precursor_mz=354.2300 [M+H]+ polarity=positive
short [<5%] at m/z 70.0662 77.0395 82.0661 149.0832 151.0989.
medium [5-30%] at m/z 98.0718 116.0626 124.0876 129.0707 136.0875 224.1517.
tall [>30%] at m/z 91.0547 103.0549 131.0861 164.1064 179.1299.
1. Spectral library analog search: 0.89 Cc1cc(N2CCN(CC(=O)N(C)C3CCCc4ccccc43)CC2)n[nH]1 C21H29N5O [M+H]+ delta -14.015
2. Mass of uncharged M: 353.2216
3. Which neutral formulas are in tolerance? C20H27N5O (+3.3 ppm), C17H31N5OS (-6.3 ppm), C17H37ClNO2P (-6.6 ppm); 21 CHNOPSFCl formulas within 10 ppm
4. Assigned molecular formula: C20H27N5O
5. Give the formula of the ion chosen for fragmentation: C20H28N5O+
6. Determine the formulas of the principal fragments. 179.1299 C9H15N4+; 164.1064 C10H14NO+; 131.0861 C10H11+
7. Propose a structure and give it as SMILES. Cc1cc(N2CCN(CC(=O)NC3(c4ccccc4)CCC3)CC2)n[nH]1
8. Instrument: Bruker timsTOF Pro 2
9. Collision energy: 40 eV
10. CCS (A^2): 192.2
